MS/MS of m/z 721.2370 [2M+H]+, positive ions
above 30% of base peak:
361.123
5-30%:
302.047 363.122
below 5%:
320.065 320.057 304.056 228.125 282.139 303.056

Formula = C18H20N2O4S
Rdbe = 10
Instrument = Bruker timsTOF Pro 2
Collision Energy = 40 eV
Ccs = 200.1
